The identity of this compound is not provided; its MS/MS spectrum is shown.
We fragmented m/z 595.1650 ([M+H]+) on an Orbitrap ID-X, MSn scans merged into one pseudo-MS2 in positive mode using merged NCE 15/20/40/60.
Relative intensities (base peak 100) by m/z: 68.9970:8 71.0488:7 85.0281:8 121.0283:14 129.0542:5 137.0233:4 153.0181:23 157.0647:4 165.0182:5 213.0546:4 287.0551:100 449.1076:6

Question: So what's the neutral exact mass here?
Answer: 594.1585
Question: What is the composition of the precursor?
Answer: C27H31O15+
Question: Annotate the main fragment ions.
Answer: 449.1076 C21H21O11+, 287.0551 C15H11O6+, 153.0181 C7H5O4+, 129.0542 C6H9O3+, 121.0283 C7H5O2+, 85.0281 C4H5O2+, 71.0488 C4H7O+, 68.9970 C3HO2+
Question: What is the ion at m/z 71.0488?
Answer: C4H7O+
Question: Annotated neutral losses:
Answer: C6H10O4 (an anhydro-deoxyhexose) to 449.1076
Question: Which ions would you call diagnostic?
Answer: 153.0181 = flavonoid A-ring RDA ion (1,3A+)
Question: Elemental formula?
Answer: C27H30O15
Question: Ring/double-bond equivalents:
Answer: 13
Question: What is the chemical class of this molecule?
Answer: Flavonoid glycosides
Question: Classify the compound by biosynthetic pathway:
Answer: Shikimates and Phenylpropanoids / Flavonoids / Flavonols
Question: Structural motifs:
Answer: phenol; alcohol; glycoside; benzene ring
Question: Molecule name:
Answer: Kaempferol 3-robinobioside
Question: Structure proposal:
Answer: OC1C(O)C(C)OC(OCC2OC(Oc3c(-c4ccc(O)cc4)oc4cc(O)cc(O)c4c3=O)C(O)C(O)C2O)C1O
